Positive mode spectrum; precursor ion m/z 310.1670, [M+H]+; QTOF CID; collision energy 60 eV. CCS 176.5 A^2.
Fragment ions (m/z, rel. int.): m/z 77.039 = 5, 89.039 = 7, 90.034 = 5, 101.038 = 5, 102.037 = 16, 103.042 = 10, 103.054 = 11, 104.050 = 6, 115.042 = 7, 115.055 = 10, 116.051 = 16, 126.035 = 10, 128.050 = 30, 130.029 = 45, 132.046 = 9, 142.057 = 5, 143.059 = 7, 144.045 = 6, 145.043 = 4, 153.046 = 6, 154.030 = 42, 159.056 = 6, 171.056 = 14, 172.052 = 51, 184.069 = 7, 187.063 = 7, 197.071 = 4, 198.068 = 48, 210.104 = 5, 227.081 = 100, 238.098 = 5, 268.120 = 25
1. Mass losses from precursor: C3H6 (propene) to 268.120
2. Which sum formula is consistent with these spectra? C17H19N5O
3. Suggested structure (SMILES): CCCn1nc(-c2nnc3n2CCCC3)c2ccccc2c1=O
